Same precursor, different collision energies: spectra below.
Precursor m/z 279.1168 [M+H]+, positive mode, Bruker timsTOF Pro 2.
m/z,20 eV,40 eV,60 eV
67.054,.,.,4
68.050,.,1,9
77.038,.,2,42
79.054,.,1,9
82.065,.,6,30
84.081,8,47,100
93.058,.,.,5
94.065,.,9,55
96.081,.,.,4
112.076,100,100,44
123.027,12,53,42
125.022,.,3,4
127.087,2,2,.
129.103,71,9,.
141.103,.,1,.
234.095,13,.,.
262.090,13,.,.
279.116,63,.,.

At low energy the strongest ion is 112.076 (C6H10NO+), but at high energy 84.081 (C5H10N+) outgrows it.
Assign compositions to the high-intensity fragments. 262.090 C14H16NO2S+, 234.095 C13H16NOS+, 129.103 C6H13N2O+, 123.027 C7H7S+, 112.076 C6H10NO+, 94.065 C6H8N+, 84.081 C5H10N+, 82.065 C5H8N+. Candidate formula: C14H18N2O2S. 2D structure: NC(=O)C1CCN(C(=O)CSc2ccccc2)CC1. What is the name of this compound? 1-[2-(phenylsulfanyl)acetyl]piperidine-4-carboxamide.
